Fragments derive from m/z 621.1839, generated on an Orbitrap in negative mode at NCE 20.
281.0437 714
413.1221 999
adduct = [M+HCOO]-
formula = C28H32O13
class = Lignan glycosides
smiles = COc1cc(C2c3cc4c(c(OC5OC(CO)C(O)C(O)C5O)c3CC3COC(=O)C32)OCO4)cc(OC)c1OC
name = (-)-beta-Peltatin-5-o-beta-D-glucopyranoside
